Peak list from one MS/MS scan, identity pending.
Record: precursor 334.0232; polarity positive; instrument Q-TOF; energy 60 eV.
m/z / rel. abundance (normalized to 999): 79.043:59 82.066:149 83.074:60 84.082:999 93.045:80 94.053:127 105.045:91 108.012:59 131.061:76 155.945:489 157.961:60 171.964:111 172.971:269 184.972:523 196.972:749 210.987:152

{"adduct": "[M+H]+", "neutral_mass": "333.0147", "precursor_ion": "C11H17BrN3O2S+", "fragments": "196.972 C7H6BrN2+; 184.972 C6H6BrN2+; 172.971 C5H6BrN2+; 155.945 C5H3BrN+; 84.082 C5H10N+", "formula": "C11H16BrN3O2S", "smiles": "CS(=O)(=O)N1CCCC1CNc1ncccc1Br", "name": "3-bromo-N-{[(2R)-1-methanesulfonylpyrrolidin-2-yl]methyl}pyridin-2-amine"}
